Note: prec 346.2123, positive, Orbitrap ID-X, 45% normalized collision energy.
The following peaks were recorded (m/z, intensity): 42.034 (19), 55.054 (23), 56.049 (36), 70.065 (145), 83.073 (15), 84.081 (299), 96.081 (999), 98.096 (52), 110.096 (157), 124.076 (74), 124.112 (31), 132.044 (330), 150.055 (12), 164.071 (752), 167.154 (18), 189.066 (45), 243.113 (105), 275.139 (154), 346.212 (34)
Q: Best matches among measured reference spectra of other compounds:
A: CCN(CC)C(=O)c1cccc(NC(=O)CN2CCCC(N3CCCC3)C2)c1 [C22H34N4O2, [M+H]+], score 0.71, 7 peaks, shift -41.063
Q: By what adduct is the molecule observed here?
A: [M+H]+
Q: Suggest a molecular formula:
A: C19H27N3O3
Q: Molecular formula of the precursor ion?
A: C19H28N3O3+
Q: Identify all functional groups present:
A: ester, amide, methoxy, tertiary amine, benzene ring, piperidine, pyrrolidine
Q: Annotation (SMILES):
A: c1ccc(C(=O)OC)c(NC(=O)CN2CCC(N3CCCC3)CC2)c1
